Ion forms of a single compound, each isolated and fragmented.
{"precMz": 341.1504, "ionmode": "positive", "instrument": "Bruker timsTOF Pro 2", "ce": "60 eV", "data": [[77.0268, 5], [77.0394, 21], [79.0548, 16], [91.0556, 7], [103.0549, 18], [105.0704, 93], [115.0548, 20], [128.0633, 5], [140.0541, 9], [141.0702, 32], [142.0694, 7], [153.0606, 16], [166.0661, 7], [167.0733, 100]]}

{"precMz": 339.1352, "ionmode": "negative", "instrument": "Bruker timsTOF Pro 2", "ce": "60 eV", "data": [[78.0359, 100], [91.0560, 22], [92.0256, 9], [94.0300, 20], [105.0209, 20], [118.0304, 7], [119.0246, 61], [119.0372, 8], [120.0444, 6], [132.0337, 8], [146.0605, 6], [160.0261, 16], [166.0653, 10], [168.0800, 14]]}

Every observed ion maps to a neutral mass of 340.1431 from 341.1504 as [M+H]+; 340.1425 from 339.1352 as [M-H]-.
Question: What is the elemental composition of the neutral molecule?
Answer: C19H20N2O4
Question: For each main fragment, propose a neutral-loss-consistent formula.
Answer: from the [M-H]- precursor, 166.0653 C12H8N-, 119.0246 C6H3N2O-, 94.0300 C5H4NO-, 91.0560 C7H7-, 78.0359 C5H4N-
Question: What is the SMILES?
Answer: O=C(O)c1ccc(C(=O)N(CCc2ccccc2)C2CCOC2)cn1
